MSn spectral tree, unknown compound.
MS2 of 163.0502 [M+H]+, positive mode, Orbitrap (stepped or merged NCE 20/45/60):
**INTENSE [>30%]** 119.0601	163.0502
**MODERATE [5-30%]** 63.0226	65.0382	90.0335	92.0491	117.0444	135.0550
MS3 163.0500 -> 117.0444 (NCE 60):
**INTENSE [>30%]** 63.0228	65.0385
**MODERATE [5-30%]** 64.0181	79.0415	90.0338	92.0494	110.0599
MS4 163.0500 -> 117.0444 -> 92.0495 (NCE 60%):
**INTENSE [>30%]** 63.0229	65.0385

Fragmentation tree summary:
C8H7N2O2+ -(CH2O2)-> C7H5N2+
1. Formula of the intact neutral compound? C8H6N2O2
2. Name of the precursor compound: 1H-Pyrrolo[2,3-b]pyridine-5-carboxylic acid
3. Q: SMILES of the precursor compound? O=C(O)c1cnc2[nH]ccc2c1
